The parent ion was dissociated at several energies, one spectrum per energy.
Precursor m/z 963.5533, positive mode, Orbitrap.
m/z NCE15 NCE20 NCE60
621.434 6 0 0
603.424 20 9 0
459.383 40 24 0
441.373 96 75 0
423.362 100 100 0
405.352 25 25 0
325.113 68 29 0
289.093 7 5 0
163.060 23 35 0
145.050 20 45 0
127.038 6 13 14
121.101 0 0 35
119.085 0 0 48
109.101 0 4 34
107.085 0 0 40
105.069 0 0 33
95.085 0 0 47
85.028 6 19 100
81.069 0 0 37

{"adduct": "[M+H]+", "fragments": "603.424 C36H59O7+, 325.113 C12H21O10+, 163.060 C6H11O5+, 145.050 C6H9O4+, 127.038 C6H7O3+, 85.028 C4H5O2+", "formula": "C48H82O19", "smiles": "CC(CCC(OC1OC(COC2OC(CO)C(O)C(O)C2O)C(O)C(O)C1O)C(C)(C)O)C1CCC2(C)C3CC=C4C(CCC(OC5OC(CO)C(O)C(O)C5O)C4(C)C)C3(C)C(O)CC12C", "name": "Mogroside III", "main_family": "Cucurbitaceae"}
